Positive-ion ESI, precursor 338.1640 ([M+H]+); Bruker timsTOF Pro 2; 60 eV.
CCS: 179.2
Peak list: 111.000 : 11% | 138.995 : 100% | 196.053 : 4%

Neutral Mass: 337.1557
Precursor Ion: C17H25ClN3O2+
Fragments: 196.053 C10H11ClNO+, 138.995 C7H4ClO+, 111.000 C6H4Cl+
Formula: C17H24ClN3O2
Rdbe: 7
Groups: amide; tertiary amine; benzene ring; pyrrolidine; aryl chloride
Smiles: CN(C)C(=O)C1CCCN1CCCNC(=O)c1ccccc1Cl
